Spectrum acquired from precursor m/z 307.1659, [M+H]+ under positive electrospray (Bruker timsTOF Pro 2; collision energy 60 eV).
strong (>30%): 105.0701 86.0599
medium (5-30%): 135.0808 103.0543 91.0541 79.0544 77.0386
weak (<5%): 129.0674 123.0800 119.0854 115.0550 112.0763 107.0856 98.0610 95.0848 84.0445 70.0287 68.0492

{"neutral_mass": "306.1580", "precursor_ion": "C16H23N2O4+", "fragments": "105.0701 C8H9+, 86.0599 C4H8NO+, 77.0386 C6H5+", "diagnostic_ions": "77.0386 = phenyl", "formula": "C16H22N2O4", "rdbe": "7", "groups": "amide; benzene ring; morpholine", "smiles": "Cc1cccc(OCCC(=O)N2CCOC(C(N)=O)C2)c1C"}
